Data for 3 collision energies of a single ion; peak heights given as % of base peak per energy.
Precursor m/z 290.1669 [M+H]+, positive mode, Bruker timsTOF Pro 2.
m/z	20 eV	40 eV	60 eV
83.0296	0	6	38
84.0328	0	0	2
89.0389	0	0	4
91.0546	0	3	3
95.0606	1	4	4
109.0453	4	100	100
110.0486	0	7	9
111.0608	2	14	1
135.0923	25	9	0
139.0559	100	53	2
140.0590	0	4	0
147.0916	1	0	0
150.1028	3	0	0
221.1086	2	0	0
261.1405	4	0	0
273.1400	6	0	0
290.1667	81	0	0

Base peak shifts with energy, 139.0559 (C8H8FO+) first, then 109.0453 (C7H6F+) at the top of the ramp.
Q: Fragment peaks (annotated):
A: 139.0559 C8H8FO+, 111.0608 C7H8F+, 109.0453 C7H6F+, 83.0296 C5H4F+
Q: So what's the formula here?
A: C16H20FN3O
Q: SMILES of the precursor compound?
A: COc1ccc(F)cc1CN1CCCC1c1cnn(C)c1
